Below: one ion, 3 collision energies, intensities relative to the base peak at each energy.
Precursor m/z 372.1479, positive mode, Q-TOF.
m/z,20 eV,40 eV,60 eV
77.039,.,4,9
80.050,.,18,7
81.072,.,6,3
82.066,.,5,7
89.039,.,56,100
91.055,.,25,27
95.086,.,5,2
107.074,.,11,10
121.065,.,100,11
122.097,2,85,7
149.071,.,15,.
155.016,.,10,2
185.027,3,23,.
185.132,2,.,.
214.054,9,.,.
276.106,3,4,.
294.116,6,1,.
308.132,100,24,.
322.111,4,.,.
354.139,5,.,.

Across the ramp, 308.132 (C16H22NO3S+) is the base peak at the low end and 89.039 (C7H5+) at the high end.
ADDUCT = [M+H]+
FORMULA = C17H25NO6S
SMILES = COCc1cccc(S(=O)(=O)N2CCC(O)(C(C)(C)C(=O)O)CC2)c1
